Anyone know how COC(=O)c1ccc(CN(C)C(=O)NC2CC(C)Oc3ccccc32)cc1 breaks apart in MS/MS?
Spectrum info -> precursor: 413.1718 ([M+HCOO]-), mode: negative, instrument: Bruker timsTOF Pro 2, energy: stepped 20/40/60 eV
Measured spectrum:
mz, Relative intensity
367.1644, 100
93.0339, 45
161.0451, 11
135.0443, 10
93.0448, 8
118.0284, 5
CCS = 202.5
